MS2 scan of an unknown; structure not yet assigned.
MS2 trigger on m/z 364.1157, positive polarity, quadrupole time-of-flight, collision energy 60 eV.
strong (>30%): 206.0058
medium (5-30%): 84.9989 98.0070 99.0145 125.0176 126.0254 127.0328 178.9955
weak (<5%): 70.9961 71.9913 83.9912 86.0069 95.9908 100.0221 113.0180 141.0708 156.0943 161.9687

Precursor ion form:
[M+H]+
Neutral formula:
C17H21N3O2S2
What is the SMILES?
Cc1cc(C)cc(C2=CCN(c3nc(C)c(S(N)(=O)=O)s3)CC2)c1
Molecule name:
2-[4-(3,5-dimethylphenyl)-1,2,3,6-tetrahydropyridin-1-yl]-4-methyl-1,3-thiazole-5-sulfonamide
